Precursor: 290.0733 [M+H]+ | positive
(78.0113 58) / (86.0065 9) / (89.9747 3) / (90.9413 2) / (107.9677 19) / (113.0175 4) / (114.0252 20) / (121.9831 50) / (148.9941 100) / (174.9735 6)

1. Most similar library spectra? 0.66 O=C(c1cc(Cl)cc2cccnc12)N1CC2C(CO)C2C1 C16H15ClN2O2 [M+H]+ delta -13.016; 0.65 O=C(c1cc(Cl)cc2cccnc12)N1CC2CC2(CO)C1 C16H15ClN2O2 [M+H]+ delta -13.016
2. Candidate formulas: C8H19NO6S2 (+2.2 ppm), C11H16ClN3O2S (+2.9 ppm), C9H7N9O3 (-4.0 ppm); 46 CHNOPSFCl formulas within 10 ppm
3. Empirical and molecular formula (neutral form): C11H16ClN3O2S
4. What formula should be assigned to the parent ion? C11H17ClN3O2S+
5. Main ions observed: 174.9735 C5H4ClN2OS+; 148.9941 C4H6ClN2S+; 114.0252 C4H6N2S+; 113.0175 C4H5N2S+
6. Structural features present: urea; aryl chloride
7. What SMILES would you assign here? Cc1nsc(NC(=O)NC2(C)CCOCC2)c1Cl
8. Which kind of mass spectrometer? Bruker timsTOF Pro 2
9. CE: 60 eV
